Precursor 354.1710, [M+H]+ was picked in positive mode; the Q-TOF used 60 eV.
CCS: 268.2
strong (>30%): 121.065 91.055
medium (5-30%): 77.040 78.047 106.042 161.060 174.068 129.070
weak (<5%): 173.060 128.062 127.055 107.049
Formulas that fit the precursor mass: C21H23NO4 (+2.9 ppm), C13H28ClN5O2S (-4.2 ppm), C15H28ClNO6 (+9.1 ppm); 50 CHNOPSFCl formulas within 10 ppm. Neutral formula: C21H23NO4. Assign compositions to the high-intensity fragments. 121.065 C8H9O+, 91.055 C7H7+, 77.040 C6H5+. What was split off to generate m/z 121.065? C13H15NO3. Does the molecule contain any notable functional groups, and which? amide, methoxy, benzene ring. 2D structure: COc1cccc(CNC(=O)C2CC23CCOc2ccc(OC)cc23)c1.
